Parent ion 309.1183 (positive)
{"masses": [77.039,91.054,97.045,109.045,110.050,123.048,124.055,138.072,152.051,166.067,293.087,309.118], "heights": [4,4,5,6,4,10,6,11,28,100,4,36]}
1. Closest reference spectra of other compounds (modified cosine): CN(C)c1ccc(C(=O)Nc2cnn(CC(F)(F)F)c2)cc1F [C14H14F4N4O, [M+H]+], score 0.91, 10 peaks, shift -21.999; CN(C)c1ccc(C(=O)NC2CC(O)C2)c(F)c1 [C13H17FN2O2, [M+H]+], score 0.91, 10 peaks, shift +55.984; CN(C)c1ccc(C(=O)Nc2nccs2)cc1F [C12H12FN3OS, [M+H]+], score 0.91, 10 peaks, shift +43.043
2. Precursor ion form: [M+H]+
3. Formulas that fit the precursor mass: C14H17FN4OS (+1.0 ppm), C13H22ClFN2OS (-4.9 ppm), C9H17F5N4S (+5.2 ppm), C16H20O4S (+9.1 ppm); 44 CHNOPSFCl formulas within 10 ppm
4. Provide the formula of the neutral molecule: C14H17FN4OS
5. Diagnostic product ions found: 109.045 = fluorobenzyl, 77.039 = phenyl
6. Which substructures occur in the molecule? amide, aniline nitrogen, benzene ring, aryl fluoride
7. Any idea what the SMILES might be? CC(C)c1nnc(NC(=O)c2ccc(N(C)C)c(F)c2)s1
8. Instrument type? Bruker timsTOF Pro 2
9. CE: 20/40/60 eV combined
10. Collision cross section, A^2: 173.2
